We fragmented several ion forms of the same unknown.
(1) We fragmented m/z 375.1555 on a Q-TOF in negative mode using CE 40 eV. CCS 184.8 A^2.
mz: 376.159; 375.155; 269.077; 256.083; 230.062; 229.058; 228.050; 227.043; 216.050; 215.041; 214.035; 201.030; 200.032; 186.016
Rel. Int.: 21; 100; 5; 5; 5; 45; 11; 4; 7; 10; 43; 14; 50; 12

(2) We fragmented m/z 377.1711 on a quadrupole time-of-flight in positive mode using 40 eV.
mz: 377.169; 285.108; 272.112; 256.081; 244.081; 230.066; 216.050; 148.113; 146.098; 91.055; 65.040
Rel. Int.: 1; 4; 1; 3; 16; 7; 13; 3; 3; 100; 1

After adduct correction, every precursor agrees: 376.1628 from 375.1555 as [M-H]-; 376.1638 from 377.1711 as [M+H]+.
Q: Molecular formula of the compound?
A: C18H19F3N6
Q: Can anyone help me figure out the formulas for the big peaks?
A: from the [M-H]- precursor, 269.077 C10H8F3N6-, 256.083 C10H9F3N5-, 228.050 C8H5F3N5-, 216.050 C7H5F3N5-, 214.035 C7H3F3N5-
Q: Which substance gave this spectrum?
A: 6-(4-benzyl-1,4-diazepan-1-yl)-2-(trifluoromethyl)-9H-purine
Q: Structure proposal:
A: FC(F)(F)c1nc(N2CCCN(Cc3ccccc3)CC2)c2nc[nH]c2n1
